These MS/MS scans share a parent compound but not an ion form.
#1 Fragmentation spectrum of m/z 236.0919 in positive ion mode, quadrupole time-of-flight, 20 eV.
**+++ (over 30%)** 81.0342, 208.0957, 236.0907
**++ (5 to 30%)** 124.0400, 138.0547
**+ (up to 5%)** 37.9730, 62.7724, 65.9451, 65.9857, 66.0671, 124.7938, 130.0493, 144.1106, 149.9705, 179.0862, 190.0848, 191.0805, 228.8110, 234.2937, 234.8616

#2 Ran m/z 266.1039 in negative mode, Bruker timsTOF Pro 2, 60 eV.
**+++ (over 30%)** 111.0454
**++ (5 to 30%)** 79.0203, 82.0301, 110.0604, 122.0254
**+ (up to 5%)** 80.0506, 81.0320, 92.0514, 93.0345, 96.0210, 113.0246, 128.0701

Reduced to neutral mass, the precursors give 267.1108 from 236.0919 as [M+H-CH3OH]+, 267.1112 from 266.1039 as [M-H]-.
{"formula": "C13H17NO5", "fragments": "from the [M+H-CH3OH]+ precursor, 208.0957 C11H14NO3+; 138.0547 C7H8NO2+; 124.0400 C6H6NO2+; 81.0342 C5H5O+", "name": "(1S,3R)-3-[5-(methoxymethyl)furan-2-amido]cyclopentane-1-carboxylic acid", "smiles": "COCc1ccc(C(=O)NC2CCC(C(=O)O)C2)o1"}
